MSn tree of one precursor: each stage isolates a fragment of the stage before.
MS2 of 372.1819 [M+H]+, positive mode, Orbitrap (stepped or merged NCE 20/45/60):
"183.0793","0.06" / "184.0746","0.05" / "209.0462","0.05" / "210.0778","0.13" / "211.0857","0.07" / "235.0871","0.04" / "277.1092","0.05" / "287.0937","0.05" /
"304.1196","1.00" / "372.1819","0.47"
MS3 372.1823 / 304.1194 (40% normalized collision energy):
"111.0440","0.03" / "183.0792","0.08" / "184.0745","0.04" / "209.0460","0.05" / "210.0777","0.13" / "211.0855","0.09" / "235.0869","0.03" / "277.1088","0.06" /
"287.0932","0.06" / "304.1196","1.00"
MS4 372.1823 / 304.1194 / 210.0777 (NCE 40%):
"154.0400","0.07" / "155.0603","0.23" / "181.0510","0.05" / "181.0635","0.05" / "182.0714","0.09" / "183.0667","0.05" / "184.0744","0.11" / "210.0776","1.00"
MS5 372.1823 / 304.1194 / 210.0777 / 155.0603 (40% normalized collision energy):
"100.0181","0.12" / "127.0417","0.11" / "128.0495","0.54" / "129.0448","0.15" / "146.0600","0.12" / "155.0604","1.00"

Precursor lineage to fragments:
C22H22N5O+, minus C5H8 gives C17H14N5O+, minus C6H6O gives C11H8N5+, minus CHN3 gives C10H7N2+
{"formula": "C22H21N5O", "smiles": "Nc1ncnc2c1c(-c1ccc(Oc3ccccc3)cc1)nn2C1CCCC1"}
